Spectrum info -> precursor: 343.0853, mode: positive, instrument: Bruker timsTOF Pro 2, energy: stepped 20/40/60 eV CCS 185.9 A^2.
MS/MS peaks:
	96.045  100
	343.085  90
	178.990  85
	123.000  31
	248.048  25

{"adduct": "[M+H]+", "formula": "C18H15ClN2O3", "smiles": "o1c(C(=O)N2CCC(Oc3cccnc3)C2)cc2cc(Cl)ccc12", "name": "3-{[1-(5-chloro-1-benzofuran-2-carbonyl)pyrrolidin-3-yl]oxy}pyridine"}
